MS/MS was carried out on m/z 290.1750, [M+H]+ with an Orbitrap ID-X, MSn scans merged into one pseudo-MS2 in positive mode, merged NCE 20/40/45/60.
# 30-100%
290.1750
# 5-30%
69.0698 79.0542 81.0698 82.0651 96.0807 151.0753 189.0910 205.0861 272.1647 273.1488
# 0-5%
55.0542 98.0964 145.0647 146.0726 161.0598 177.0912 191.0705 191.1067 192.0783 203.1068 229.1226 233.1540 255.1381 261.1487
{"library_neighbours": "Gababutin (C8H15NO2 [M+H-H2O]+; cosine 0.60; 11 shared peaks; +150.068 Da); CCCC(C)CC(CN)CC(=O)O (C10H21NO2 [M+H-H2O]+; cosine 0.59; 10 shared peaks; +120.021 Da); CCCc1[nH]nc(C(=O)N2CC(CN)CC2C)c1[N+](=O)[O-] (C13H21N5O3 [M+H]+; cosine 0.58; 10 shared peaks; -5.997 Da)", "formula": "C17H23NO3", "class": "Indanes / Indanones", "smiles": "O=C1c2cc(OC)c(OC)cc2CC1CC1CCNCC1"}
